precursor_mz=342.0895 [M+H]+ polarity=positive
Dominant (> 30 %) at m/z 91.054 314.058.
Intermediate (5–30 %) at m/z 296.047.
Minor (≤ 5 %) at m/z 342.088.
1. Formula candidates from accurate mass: C19H16ClNO3 (+1.0 ppm), C17H18ClF2NS (+1.7 ppm), C11H14F3N3O6 (-3.7 ppm); 44 CHNOPSFCl formulas within 5 ppm
2. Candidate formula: C19H16ClNO3
3. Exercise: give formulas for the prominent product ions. 314.058 C17H13ClNO3+, 296.047 C17H11ClNO2+, 91.054 C7H7+
4. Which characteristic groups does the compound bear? ester, benzene ring, pyridine, aryl chloride
5. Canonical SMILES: CCOC(=O)c1cnc2cc(Cl)ccc2c1OCc1ccccc1
6. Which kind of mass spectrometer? Orbitrap ID-X
7. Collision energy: NCE 30
